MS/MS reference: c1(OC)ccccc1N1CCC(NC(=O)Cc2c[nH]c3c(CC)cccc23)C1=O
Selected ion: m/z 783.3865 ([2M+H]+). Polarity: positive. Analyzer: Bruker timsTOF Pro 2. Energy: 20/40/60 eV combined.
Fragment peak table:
> 392.1979 100.0
> 207.1132 64.3
> 158.0969 48.1
> 136.0761 20.7
> 186.0921 5.5
